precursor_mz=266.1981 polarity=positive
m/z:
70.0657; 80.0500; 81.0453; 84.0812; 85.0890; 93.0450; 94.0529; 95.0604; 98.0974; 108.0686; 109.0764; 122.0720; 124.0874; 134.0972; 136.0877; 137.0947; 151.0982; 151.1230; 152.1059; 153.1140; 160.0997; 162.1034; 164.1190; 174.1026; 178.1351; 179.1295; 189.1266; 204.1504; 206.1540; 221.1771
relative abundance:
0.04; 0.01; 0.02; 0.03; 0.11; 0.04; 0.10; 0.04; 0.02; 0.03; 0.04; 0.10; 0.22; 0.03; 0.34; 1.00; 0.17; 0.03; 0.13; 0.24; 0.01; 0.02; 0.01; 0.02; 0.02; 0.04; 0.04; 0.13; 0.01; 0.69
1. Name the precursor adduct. [M+H]+
2. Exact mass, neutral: 265.1903
3. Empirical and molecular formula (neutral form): C13H23N5O
4. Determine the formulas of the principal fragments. 221.1771 C12H21N4+; 153.1140 C7H13N4+; 151.0982 C7H11N4+; 136.0877 C7H10N3+; 124.0874 C6H10N3+
5. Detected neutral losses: CH3NO (formamide (or NH3 + CO)) to 221.1771
6. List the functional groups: amide, secondary amine, pyrimidine
7. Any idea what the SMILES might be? CN(C)c1nccc(CNC(C(N)=O)C(C)(C)C)n1
8. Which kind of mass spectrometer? Bruker timsTOF Pro 2
9. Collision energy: 40 eV
10. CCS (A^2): 159.2
